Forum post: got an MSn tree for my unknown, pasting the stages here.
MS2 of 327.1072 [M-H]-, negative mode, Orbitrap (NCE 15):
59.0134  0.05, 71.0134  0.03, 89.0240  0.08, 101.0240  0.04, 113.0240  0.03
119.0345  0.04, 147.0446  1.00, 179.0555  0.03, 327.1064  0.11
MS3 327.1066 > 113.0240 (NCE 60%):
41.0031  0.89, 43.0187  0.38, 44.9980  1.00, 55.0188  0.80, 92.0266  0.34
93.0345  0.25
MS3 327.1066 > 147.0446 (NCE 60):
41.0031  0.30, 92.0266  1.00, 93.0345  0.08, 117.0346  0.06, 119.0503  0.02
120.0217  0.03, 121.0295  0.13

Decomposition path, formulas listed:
C15H19O8- -(C10H14O5)-> C5H5O3-
C15H19O8- -(C6H12O6)-> C9H7O2-
Q: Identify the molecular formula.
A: C15H20O8
Q: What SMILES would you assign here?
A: O=C(CCOC1OC(CO)C(O)C(O)C1O)c1ccc(O)cc1
Q: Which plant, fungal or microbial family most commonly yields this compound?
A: Pinaceae
